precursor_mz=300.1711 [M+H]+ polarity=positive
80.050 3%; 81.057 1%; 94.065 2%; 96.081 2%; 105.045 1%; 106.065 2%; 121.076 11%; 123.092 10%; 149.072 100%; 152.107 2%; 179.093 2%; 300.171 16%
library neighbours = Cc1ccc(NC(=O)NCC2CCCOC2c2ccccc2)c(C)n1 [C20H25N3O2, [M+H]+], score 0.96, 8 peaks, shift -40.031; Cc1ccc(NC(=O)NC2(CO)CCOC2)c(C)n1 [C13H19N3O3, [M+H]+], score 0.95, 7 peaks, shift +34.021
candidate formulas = C17H21N3O2 (+1.5 ppm), C12H24F3N3S (-1.6 ppm), C10H18FN9O (+6.6 ppm), C9H26ClN7S (-6.9 ppm); 23 CHNOPSFCl formulas within 10 ppm
formula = C17H21N3O2
fragments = 149.072 C8H9N2O+; 123.092 C7H11N2+; 121.076 C7H9N2+
groups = alcohol; urea; benzene ring; pyridine
smiles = Cc1ccc(NC(=O)NC(CO)Cc2ccccc2)c(C)n1
instrument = Bruker timsTOF Pro 2
collision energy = 20/40/60 eV combined
ccs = 175.3
